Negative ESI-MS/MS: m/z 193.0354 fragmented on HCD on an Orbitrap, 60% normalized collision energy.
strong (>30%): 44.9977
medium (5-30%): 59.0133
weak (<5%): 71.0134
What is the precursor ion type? [M+HCOO]-
Candidate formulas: C5H8O5 (+0.2 ppm)
What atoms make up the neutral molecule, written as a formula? C5H8O5
Identify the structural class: Carbohydrates and carbohydrate conjugates
Biosynthetic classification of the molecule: Carbohydrates > Saccharides > Monosaccharides
What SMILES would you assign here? O=C1OC(CO)C(O)C1O
Which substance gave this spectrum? D-Ribono-1,4-lactone
